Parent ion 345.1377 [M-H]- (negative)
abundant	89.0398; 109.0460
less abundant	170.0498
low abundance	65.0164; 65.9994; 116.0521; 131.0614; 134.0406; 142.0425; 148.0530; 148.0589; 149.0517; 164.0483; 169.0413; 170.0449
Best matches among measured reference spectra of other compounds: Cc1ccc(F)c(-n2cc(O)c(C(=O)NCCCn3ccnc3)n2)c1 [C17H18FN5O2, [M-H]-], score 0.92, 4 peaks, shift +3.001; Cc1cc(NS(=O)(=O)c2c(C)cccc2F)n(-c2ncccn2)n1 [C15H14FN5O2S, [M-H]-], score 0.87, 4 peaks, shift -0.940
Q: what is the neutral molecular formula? C17H19FN4O3
Formula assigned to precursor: C17H18FN4O3-
Substructure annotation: amide; lactam; benzene ring; pyrazole; aryl fluoride
Proposed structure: Cc1ccc(F)c(-n2cc(O)c(C(=O)NC3CCC(=O)N(C)C3)n2)c1
Instrument: Bruker timsTOF Pro 2
Which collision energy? 60 eV
Collision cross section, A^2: 192.6
